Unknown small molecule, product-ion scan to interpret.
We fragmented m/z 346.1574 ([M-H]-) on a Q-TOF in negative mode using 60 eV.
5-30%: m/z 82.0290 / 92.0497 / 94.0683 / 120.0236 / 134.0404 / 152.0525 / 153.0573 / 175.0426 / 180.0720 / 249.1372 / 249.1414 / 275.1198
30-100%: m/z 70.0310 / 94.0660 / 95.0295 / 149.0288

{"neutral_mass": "347.1645", "precursor_ion": "C18H21FN3O3-", "fragments": "249.1414 C14H18FN2O-; 149.0288 C8H4FNO-; 95.0295 C6H4F-; 94.0660 C6H8N-; 70.0310 C3H4NO-", "formula": "C18H22FN3O3", "rdbe": "9", "groups": "amide, imide, urea, benzene ring, aryl fluoride", "smiles": "O=C1CCN(CC(=O)NC(c2ccc(F)cc2)C2CCCC2)C(=O)N1", "name": "N-[cyclopentyl(4-fluorophenyl)methyl]-2-(2,4-dioxo-1,3-diazinan-1-yl)acetamide"}
